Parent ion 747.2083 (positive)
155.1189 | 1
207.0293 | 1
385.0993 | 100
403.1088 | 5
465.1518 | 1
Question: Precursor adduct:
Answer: [2M+Na]+
Question: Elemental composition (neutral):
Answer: C18H19FN2O3S
Question: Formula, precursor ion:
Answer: C36H38F2N4NaO6S2+
Question: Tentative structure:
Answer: O=C(Nc1ccc(S(=O)(=O)NC2CCCC2)cc1)c1ccccc1F
Question: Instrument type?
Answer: Bruker timsTOF Pro 2
Question: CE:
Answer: 20/40/60 eV combined
Question: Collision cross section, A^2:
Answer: 237.7
